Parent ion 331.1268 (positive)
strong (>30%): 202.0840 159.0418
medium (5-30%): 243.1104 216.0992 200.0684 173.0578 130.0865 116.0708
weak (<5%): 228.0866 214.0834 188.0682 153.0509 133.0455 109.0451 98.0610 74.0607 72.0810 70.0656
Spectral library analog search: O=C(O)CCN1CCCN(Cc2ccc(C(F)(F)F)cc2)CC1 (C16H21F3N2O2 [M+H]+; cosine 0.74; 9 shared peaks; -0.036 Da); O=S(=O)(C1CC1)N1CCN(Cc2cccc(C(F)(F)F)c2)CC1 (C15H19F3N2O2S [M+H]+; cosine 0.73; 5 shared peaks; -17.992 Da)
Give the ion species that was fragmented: [M+H]+
Anyone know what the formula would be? C15H17F3N2O3
Functional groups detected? carboxylic acid; lactam; tertiary amine; benzene ring; piperazine; trifluoromethyl
What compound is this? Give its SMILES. FC(F)(F)c1ccc(CN2CCN(CCC(=O)O)CC2=O)cc1
Instrument: Bruker timsTOF Pro 2
Energy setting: 40 eV
Collision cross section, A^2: 179.7
